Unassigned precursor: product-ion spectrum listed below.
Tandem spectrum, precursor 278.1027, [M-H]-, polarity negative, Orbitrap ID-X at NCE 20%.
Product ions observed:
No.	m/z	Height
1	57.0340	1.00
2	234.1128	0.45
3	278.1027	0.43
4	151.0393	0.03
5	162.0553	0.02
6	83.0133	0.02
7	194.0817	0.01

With [M-H]- as the ion type, we get M = 278.1027 + 1.0073 = 279.1100.
My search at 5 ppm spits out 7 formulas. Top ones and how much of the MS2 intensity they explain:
C9H18ClN5O3 +0.6 ppm, 96%
C8H18N5O4P +1.2 ppm, 100%
C12H19F2NO2S -1.7 ppm, 98%
C9H17F4NO4 +2.2 ppm, 65%
C14H17NO5 -2.5 ppm, 100%
Fragment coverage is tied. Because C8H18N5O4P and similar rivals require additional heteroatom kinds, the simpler C14H17NO5 is chosen (-2.5 ppm; RDBE 7).
MS2 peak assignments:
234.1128 C13H16NO3-, loss of carbon dioxide (CO2)
57.0340 C3H5O-, loss of C11H11NO4
All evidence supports C14H17NO5 with the connectivity COc1ccccc1C(=O)N1CCOCC1CC(=O)O.
Heads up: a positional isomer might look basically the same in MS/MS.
